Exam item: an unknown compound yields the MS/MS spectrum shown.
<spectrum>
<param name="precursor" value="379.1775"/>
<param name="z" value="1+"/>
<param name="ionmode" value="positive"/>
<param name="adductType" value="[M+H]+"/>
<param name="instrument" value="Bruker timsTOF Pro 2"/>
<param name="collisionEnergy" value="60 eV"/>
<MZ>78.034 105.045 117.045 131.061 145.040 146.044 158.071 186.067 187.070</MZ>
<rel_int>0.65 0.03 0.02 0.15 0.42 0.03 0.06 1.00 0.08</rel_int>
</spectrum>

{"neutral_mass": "378.1692", "formula": "C21H22N4O3", "groups": "ester; amide; benzene ring; pyridine; pyrazole", "smiles": "CCOC(=O)C(Cc1ccccc1)NC(=O)c1cnn(-c2ccccn2)c1C"}
